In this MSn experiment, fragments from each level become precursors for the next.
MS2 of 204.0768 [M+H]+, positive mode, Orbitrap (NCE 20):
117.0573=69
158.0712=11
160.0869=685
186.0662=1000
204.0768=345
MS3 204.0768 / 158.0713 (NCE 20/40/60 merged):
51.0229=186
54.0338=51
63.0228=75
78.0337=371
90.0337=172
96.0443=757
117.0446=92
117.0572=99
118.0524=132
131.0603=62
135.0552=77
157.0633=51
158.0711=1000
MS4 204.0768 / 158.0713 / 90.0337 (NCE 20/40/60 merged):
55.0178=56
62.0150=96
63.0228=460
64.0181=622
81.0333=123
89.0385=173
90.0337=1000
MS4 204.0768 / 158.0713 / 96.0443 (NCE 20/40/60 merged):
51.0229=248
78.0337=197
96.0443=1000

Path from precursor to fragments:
C10H10N3O2+, minus CH2O2 gives C9H8N3+
FORMULA: C10H9N3O2
SMILES: Cc1cc(C(=O)O)nn1-c1ccccn1
